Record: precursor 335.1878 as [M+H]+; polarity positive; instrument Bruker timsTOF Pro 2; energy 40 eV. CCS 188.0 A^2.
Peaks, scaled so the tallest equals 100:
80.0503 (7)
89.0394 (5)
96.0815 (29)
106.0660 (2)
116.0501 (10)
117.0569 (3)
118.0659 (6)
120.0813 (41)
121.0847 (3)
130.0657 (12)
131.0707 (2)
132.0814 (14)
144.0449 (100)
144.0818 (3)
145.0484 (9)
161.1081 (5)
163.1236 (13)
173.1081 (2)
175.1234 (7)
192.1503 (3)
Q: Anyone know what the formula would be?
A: C20H22N4O
Q: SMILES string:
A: CN1CCC(CNC(=O)c2cc3ccccc3[nH]2)C1c1cccnc1
